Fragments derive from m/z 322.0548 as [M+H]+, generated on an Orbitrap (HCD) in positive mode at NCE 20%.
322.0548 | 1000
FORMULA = C14H16BrN3O
PRECURSOR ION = C14H17BrN3O+
